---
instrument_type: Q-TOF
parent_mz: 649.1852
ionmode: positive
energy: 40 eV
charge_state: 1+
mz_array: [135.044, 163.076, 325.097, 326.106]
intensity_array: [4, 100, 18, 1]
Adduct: [2M+H]+
Formula: C13H16N4O4S
Smiles: CCOc1ccc(C(=O)Nc2nnc(S(C)(=O)=O)[nH]2)cc1C
